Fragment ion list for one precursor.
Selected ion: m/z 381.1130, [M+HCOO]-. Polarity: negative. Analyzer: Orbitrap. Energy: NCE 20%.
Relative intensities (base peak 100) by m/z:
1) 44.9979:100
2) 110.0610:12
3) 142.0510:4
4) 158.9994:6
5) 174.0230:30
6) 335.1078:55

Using [M+HCOO]-, the arithmetic 381.1130 - 44.9982 gives 336.1148 Da for M.
Of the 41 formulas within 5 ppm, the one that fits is C16H20N2O4S (+1.2 ppm, RDBE 8).
Going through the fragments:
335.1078 C16H19N2O4S-, loss of formic acid from the adduct (CH2O2)
174.0230 C6H8NO3S-, loss of C11H13NO3
158.9994 C5H5NO3S-, loss of C12H16NO3
110.0610 C6H8NO-, loss of C11H13NO5S
Match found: C16H20N2O4S / CN(C)S(=O)(=O)c1ccc(C(=O)NCCCc2ccccc2)o1
